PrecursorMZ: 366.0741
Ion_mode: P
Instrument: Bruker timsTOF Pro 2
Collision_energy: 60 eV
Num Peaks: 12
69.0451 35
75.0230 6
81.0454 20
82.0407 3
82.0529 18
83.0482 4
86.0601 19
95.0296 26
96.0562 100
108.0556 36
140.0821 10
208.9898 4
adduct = [M+H]+
formula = C13H14F3N3O4S
name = N-[1-(2-methoxyethyl)-1H-pyrazol-4-yl]-4-(trifluoromethoxy)benzene-1-sulfonamide
smiles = FC(F)(F)Oc1ccc(S(=O)(=O)Nc2cnn(CCOC)c2)cc1
